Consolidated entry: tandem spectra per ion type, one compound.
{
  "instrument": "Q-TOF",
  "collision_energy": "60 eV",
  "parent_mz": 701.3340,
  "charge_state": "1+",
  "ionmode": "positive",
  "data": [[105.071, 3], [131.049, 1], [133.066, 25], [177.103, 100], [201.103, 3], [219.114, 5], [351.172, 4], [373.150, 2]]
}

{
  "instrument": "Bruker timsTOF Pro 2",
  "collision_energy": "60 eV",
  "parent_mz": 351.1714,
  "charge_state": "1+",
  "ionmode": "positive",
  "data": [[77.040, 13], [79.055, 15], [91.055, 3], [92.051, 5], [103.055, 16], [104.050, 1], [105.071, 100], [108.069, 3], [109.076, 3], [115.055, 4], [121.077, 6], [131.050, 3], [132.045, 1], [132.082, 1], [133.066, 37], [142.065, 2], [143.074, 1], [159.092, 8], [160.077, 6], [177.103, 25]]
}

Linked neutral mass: 350.1634 from 701.3340 as [2M+H]+, 350.1641 from 351.1714 as [M+H]+
What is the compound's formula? C21H22N2O3
Exercise: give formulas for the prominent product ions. from the [M+H]+ precursor, 177.103 C10H13N2O+, 133.066 C9H9O+, 105.071 C8H9+, 103.055 C8H7+, 79.055 C6H7+
Molecular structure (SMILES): O=C(CC1CCOc2ccccc21)Nc1cccc(N2CCCC2=O)c1
